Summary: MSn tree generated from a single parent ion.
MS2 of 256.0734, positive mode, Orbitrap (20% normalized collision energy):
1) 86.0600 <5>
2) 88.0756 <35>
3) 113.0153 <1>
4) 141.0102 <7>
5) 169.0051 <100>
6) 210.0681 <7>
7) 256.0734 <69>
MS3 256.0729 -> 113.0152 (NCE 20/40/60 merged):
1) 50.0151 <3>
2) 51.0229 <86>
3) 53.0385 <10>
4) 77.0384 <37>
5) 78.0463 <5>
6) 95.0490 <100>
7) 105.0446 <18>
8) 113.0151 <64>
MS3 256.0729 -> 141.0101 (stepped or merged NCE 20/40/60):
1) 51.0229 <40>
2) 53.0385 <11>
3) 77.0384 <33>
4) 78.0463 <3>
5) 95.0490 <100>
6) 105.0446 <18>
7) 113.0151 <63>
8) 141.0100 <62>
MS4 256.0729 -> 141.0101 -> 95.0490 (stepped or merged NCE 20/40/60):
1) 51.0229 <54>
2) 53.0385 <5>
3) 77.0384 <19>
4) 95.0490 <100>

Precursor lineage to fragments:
C12H15ClNO3+ -(C6H9NO3)-> C6H6Cl+
C12H15ClNO3+ -(C5H9NO2)-> C7H6ClO+
Adduct	[M+H]+
Formula	C12H14ClNO3
Smiles	O=C(O)C(c1ccc(Cl)cc1)N1CCOCC1
